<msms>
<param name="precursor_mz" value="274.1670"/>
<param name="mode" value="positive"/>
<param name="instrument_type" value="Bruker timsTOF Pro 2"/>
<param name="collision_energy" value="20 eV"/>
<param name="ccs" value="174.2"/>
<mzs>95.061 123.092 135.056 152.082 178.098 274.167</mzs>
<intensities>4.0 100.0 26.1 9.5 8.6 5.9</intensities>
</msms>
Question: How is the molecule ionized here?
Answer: [M+H]+
Question: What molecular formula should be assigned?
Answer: C14H19N5O
Question: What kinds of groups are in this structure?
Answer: amide, pyrazole
Question: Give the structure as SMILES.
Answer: C(C)(NC(=O)c1cc2n(n1)CCC2)c1cnn(CC)c1
